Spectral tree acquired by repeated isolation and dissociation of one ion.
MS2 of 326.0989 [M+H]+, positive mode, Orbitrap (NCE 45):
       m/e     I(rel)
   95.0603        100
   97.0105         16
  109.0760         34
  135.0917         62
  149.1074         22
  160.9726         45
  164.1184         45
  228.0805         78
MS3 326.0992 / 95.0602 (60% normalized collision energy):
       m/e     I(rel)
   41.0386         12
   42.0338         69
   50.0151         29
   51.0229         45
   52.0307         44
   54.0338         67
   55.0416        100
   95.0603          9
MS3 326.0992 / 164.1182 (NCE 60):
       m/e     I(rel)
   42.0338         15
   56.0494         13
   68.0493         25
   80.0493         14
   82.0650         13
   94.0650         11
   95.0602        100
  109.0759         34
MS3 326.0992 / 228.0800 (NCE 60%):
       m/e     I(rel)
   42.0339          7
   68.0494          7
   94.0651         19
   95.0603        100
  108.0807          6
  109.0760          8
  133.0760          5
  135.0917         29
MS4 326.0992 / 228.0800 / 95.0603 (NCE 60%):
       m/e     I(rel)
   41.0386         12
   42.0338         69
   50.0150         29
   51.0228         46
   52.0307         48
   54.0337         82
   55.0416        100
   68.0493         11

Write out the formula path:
C14H20N3O2S2+, minus C9H13NO2S2 gives C5H7N2+
C14H20N3O2S2+, minus C5H6O2S2 gives C9H14N3+
C14H20N3O2S2+, minus C5H6S gives C9H14N3O2S+, minus C4H7NO2S gives C5H7N2+
Formula: C14H19N3O2S2
Smiles: Cc1ccc(S(=O)(=O)N2CCCC(c3ccn(C)n3)C2)s1
